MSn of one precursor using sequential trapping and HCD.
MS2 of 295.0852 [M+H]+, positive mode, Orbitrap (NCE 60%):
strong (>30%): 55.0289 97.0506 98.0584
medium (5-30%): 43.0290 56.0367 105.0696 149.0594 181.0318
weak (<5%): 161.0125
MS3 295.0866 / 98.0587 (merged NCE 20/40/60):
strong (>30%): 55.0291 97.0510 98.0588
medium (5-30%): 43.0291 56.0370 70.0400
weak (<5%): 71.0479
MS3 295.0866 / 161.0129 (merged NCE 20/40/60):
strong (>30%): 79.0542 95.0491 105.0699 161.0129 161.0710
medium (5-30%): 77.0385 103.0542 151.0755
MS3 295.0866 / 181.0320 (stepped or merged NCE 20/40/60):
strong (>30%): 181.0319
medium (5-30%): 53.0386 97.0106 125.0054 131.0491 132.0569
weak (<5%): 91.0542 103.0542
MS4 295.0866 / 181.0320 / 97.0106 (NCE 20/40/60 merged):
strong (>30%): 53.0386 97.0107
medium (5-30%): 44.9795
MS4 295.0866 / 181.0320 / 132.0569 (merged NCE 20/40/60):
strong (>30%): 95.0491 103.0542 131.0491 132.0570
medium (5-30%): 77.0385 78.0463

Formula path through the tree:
C12H15N4O3S+, minus C9H9O3S gives C3H6N4+
C12H15N4O3S+, minus C9H10O gives C3H5N4O2S+
C12H15N4O3S+, minus C3H6N4O gives C9H9O2S+, minus C4H4O2 gives C5H5S+
C12H15N4O3S+, minus C3H6N4O gives C9H9O2S+, minus HOS gives C9H8O+
What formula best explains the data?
C12H14N4O3S
Q: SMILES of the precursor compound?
Cn1nncc1NS(=O)(=O)c1ccc2c(c1)CCCO2
